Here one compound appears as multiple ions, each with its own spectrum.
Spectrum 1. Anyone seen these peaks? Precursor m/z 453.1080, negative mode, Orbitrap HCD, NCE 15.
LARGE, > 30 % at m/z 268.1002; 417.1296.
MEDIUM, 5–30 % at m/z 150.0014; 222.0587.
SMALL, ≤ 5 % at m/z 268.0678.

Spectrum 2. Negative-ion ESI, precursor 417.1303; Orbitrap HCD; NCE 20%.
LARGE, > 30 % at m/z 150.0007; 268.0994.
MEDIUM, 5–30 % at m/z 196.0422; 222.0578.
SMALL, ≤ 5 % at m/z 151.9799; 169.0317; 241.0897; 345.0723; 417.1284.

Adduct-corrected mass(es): 418.1386 from 453.1080 as [M+Cl]-, 418.1376 from 417.1303 as [M-H]-.
1. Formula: C21H26N2O3S2
2. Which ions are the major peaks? from the [M+Cl]- precursor, 417.1296 C21H25N2O3S2-, 268.1002 C13H18NO3S-, 222.0587 C11H12NO2S-, 150.0014 C7H4NOS-
3. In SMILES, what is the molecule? CCOC(=O)c1c(NC(=S)NCc2ccccc2)sc2c1CC(C)(CC)OC2
4. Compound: ethyl 2-(benzylcarbamothioylamino)-5-ethyl-5-methyl-4,7-dihydrothieno[2,3-c]pyran-3-carboxylate
